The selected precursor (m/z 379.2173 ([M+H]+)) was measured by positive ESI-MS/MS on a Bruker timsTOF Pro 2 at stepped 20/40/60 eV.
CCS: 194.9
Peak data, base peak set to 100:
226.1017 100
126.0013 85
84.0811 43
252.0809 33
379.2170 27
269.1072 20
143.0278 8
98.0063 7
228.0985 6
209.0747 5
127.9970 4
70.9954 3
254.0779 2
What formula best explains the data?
C19H30N4O2S
Putative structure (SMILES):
N1(C(=O)NC2CCCCCCC2)CCC(NC(=O)c2scnc2C)CC1
